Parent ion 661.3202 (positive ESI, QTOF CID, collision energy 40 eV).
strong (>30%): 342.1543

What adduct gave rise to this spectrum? [2M+Na]+
What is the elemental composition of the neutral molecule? C15H21N5O3
